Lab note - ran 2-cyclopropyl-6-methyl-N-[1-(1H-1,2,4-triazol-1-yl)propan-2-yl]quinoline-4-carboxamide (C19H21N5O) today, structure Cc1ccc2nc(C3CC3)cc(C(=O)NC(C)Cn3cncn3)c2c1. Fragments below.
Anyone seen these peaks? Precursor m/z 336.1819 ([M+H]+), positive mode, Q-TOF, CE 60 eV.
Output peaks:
    167.0735|100
    182.0969|63
    183.1046|63
    181.0894|26
    142.0664|17
    180.0816|11
    197.1207|8
    115.0544|8
    156.0798|7
    154.0665|7
    198.1269|7
    166.0658|6
CCS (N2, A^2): 184.5
